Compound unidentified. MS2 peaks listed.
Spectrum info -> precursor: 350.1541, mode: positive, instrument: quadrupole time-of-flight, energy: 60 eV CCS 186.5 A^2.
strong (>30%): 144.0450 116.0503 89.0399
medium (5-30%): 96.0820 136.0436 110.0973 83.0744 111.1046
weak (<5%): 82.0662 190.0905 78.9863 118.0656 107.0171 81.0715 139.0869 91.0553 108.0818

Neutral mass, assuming [M+H]+: 350.1541 - 1.0073 = 349.1468 Da.
Mass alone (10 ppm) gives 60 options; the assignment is C17H23N3O3S, error +2.3 ppm, RDBE 8.
Explaining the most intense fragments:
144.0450 C9H6NO+, loss of C8H18N2O2S
136.0436 C4H10NO2S+, loss of C13H14N2O
116.0503 C8H6N+, loss of C9H18N2O3S
111.1046 C7H13N+, loss of C10H11N2O3S
110.0973 C7H12N+, loss of C10H12N2O3S
96.0820 C6H10N+, loss of C11H14N2O3S
83.0744 C5H9N+, loss of C12H15N2O3S
Observed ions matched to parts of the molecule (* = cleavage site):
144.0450 *C(=O)c1cc2ccccc2[nH]1
116.0503 *c1cc2ccccc2[nH]1
111.1046 *CCN1CCC(*)CC1
110.0973 *CCN1CCC(*)CC1
Top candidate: N-[1-(2-methanesulfonylethyl)piperidin-4-yl]-1H-indole-2-carboxamide, C17H23N3O3S, SMILES CS(=O)(=O)CCN1CCC(NC(=O)c2cc3ccccc3[nH]2)CC1
